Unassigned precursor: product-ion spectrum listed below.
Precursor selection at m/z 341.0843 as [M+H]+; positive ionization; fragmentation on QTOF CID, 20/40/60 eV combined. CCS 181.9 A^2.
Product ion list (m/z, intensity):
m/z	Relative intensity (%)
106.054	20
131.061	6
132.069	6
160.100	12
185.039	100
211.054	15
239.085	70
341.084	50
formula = C14H17ClN4O2S
groups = aniline nitrogen, pyridine, piperidine, pyrazole, aryl chloride
name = 2-[4-(4-chloro-1H-pyrazol-1-yl)piperidin-1-yl]-5-methanesulfonylpyridine
smiles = CS(=O)(=O)c1ccc(N2CCC(n3cc(Cl)cn3)CC2)nc1
